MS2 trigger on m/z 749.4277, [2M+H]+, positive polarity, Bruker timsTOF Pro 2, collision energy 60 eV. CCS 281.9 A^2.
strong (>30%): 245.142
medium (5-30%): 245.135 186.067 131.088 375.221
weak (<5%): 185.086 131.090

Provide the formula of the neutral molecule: C23H26N4O
Main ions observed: 375.221 C23H27N4O+; 245.142 C13H17N4O+; 186.067 C10H8N3O+
Q: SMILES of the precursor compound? n1c(C(=O)N(CCC)C2CCc3ccccc3C2)nn(-c2ccccc2)c1C
Identified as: 5-methyl-1-phenyl-N-propyl-N-(1,2,3,4-tetrahydronaphthalen-2-yl)-1H-1,2,4-triazole-3-carboxamide
